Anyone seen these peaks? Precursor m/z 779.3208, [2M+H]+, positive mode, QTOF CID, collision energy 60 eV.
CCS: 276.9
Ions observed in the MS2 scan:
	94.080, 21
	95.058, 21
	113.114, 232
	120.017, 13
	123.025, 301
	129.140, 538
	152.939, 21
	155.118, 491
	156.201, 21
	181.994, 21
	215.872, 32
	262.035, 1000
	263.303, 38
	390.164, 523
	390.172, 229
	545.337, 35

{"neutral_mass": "389.1573", "formula": "C20H24FN3O2S", "fragments": "390.164 C20H25FN3O2S+; 155.118 C8H15N2O+; 129.140 C7H17N2+", "smiles": "Cc1cc(NC(=O)c2cccc(F)c2)sc1C(=O)NCCC1CCCNC1"}
